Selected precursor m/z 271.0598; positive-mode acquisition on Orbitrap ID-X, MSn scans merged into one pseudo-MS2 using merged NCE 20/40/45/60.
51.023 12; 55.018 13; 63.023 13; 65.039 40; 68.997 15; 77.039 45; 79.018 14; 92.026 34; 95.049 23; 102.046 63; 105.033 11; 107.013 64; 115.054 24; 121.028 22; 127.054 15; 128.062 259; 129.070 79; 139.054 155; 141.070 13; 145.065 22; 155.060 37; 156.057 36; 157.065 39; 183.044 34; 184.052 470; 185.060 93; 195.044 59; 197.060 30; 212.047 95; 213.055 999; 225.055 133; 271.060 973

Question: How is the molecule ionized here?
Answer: [M+H]+
Question: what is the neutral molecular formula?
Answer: C15H10O5
Question: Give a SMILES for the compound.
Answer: O=C(O)COc1ccc2c(=O)c3ccccc3oc2c1
